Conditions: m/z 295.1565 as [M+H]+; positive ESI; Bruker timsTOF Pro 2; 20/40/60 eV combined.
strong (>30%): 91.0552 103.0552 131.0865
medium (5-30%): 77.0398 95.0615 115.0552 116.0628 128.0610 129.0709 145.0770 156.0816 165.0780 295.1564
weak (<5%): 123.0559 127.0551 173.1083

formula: C17H18N4O
smiles: c1cccc(C2(c3noc(Cn4ccc(C)n4)n3)CCC2)c1
name: 5-[(3-methyl-1H-pyrazol-1-yl)methyl]-3-(1-phenylcyclobutyl)-1,2,4-oxadiazole
